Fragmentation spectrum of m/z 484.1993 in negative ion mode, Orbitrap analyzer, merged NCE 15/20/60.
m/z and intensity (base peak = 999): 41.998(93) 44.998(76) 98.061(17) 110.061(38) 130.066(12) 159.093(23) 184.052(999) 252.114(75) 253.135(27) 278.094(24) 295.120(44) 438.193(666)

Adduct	[M+HCOO]-
Formula	C26H25N5O2
Smiles	O=C(NCCc1c[nH]c2ccccc12)C1CCN(c2ncnc3c2oc2ccccc23)CC1
